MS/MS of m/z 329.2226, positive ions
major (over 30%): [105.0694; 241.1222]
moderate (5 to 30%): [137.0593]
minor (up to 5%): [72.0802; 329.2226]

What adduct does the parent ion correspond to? [M+H]+
Computed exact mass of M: 328.2151
Possible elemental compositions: C12H30ClFN6O (-0.1 ppm), C20H28N2O2 (+0.7 ppm), C13H28N8S (-1.3 ppm), C15H28F4N2O (+4.7 ppm), C10H29FN8OS (-4.8 ppm); 13 CHNOPSFCl formulas within 5 ppm
Provide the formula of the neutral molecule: C20H28N2O2
For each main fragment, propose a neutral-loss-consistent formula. 241.1222 C16H17O2+, 137.0593 C8H9O2+, 105.0694 C8H9+
Canonical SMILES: COc1cc(CNCCN(C)C)ccc1OCCc1ccccc1
Structure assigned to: N-[2-(dimethylamino)ethyl]-N-[3-methoxy-4-(2-phenylethoxy)benzyl]amine
Instrument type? Orbitrap ID-X
Energy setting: 20% (normalized)
